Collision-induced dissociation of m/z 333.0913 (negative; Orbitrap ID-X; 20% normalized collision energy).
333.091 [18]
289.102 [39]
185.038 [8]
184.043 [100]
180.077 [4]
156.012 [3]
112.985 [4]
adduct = [M-H]-
formula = C16H18N2O4S
name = 2-ethyl-5-{[(1S)-1-(pyridin-3-yl)ethyl]sulfamoyl}benzoic acid
smiles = CCc1ccc(S(=O)(=O)NC(C)c2cccnc2)cc1C(=O)O
